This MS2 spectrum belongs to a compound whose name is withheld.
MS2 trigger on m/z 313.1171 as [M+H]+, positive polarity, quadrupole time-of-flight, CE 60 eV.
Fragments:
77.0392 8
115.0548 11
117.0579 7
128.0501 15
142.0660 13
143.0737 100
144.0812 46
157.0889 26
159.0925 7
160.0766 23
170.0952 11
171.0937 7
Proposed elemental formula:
C15H15F3N2O2
Annotated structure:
Cc1cc(C(=O)NCCC(O)C(F)(F)F)c2ccccc2n1
